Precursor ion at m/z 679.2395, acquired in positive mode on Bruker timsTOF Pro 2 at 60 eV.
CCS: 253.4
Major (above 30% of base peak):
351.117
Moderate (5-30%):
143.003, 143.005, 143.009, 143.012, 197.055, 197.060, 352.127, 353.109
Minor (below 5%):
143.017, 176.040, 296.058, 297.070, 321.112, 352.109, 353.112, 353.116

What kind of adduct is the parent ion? [2M+Na]+. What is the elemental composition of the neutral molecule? C18H20N2O2S. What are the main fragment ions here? 197.060 C13H9O2+. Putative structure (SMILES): Cc1csc(N(C(=O)c2ccccc2OCC2CC2)C2CC2)n1.
